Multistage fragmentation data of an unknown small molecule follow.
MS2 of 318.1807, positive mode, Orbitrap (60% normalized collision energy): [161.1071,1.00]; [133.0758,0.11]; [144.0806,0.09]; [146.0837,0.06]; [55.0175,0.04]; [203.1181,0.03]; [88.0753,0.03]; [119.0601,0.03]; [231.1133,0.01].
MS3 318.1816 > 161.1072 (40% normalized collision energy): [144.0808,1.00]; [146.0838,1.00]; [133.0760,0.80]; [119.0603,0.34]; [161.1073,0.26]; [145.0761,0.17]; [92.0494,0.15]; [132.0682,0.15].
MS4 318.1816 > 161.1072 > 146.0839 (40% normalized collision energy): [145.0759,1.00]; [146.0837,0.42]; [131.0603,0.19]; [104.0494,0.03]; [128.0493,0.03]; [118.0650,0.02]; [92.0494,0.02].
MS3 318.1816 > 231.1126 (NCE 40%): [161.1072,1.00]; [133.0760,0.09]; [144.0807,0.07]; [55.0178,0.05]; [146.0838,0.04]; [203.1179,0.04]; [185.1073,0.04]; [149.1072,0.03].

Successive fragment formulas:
C17H24N3O3+ -(C7H11NO3)-> C10H13N2+ -(CH3)-> C9H10N2+
C17H24N3O3+ -(C4H9NO)-> C13H15N2O2+
ADDUCT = [M+H]+
FORMULA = C17H23N3O3
SMILES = CC1(C)Nc2ccccc2N(CCC(=O)N2CCOCC2)C1=O
